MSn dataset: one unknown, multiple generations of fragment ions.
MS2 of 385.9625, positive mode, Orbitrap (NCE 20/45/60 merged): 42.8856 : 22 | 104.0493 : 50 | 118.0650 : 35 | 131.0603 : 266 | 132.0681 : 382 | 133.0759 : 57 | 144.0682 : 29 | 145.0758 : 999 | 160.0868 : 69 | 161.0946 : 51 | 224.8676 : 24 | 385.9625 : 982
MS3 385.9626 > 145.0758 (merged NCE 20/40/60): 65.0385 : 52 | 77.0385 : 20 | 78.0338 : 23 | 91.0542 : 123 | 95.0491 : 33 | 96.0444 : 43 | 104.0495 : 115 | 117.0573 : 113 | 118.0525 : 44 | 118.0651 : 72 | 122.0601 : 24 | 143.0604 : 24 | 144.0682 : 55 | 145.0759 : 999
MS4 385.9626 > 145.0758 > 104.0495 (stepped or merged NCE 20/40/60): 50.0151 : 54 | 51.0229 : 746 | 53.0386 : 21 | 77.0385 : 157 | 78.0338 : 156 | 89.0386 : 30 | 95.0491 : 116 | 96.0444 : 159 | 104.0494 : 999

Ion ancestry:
C13H13BrN3O2S2+ -(C4H4BrNO2S2)-> C9H9N2+ -(C2H3N)-> C7H6N+
Selected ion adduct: [M+H]+. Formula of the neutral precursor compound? C13H12BrN3O2S2. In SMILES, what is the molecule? O=S(=O)(NCCc1c[nH]c2ncccc12)c1ccc(Br)s1. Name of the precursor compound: 5-BROMO-N-(2-{1H-PYRROLO[2,3-B]PYRIDIN-3-YL}ETHYL)THIOPHENE-2-SULFONAMIDE.
